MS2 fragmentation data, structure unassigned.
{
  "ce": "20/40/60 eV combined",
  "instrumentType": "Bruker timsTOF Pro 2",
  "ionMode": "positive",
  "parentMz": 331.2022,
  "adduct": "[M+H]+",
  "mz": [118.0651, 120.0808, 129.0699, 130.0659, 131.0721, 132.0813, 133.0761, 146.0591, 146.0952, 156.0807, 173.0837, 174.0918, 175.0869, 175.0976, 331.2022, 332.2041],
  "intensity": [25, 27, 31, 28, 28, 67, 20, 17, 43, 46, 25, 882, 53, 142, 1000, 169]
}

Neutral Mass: 330.1943
Fragments: 175.0869 C10H11N2O+; 174.0918 C11H12NO+; 156.0807 C11H10N+; 146.0952 C10H12N+; 132.0813 C9H10N+; 129.0699 C10H9+
Formula: C19H26N2O3
Name: 2-(cyclohexyloxy)-N-[1-(2-oxo-1,2,3,4-tetrahydroquinolin-6-yl)ethyl]acetamide
Smiles: CC(NC(=O)COC1CCCCC1)c1ccc2c(c1)CCC(=O)N2
